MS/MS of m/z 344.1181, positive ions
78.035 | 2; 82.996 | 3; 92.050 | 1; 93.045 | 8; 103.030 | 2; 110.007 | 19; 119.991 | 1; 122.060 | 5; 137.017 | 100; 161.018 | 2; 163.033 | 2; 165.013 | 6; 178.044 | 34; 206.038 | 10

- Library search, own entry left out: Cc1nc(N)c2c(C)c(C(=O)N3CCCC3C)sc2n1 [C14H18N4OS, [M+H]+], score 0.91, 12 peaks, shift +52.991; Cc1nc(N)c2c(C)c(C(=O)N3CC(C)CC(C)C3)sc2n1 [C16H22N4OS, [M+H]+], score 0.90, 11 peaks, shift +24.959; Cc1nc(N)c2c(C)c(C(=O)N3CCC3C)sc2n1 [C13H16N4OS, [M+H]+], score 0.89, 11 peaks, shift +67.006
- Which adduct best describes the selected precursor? [M+H]+
- Possible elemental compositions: C8H19ClFN9OS (+0.7 ppm), C16H17N5O2S (+1.5 ppm), C10H20Cl2FN7O (+5.2 ppm); 71 CHNOPSFCl formulas within 10 ppm
- State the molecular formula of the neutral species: C16H17N5O2S
- Annotate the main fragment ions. 206.038 C9H8N3OS+; 178.044 C8H8N3S+; 122.060 C7H8NO+; 93.045 C5H5N2+
- Canonical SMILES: COc1ccnc(CNC(=O)c2sc3nc(C)nc(N)c3c2C)c1
- Instrument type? Bruker timsTOF Pro 2
- Which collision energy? 60 eV
- Collision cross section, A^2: 185.1
